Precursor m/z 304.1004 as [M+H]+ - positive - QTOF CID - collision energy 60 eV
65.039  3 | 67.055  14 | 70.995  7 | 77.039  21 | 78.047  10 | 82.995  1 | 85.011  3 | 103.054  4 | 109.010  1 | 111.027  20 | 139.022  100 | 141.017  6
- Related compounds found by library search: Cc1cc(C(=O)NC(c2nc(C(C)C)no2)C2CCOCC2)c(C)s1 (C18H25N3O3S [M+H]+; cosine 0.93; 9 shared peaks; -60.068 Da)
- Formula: C16H17NO3S
- Peak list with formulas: 139.022 C7H7OS+; 111.027 C6H7S+; 103.054 C8H7+; 78.047 C6H6+; 77.039 C6H5+
- The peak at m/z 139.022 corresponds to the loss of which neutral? C9H11NO2
- What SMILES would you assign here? Cc1cc(C)c(C(=O)NCC(C(=O)O)c2ccccc2)s1
